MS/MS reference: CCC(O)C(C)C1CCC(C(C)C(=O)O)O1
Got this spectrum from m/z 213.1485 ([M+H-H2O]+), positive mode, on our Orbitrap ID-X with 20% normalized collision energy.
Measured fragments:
# m/z intensité attribution
71.0854 1.00 C5H11+
139.1117 0.35 C9H15O+
213.1486 0.21 C12H21O3+
99.0803 0.18 C6H11O+
121.1011 0.11 C9H13+
195.1379 0.08 C12H19O2+
167.1431 0.06 C11H19O+
95.0854 0.05 C7H11+
149.1324 0.04 C11H17+
69.0697 0.04 C5H9+
125.0595 0.04 C7H9O2+
81.0697 0.03 C6H9+
93.0697 0.03 C7H9+
43.0543 0.02 C3H7+
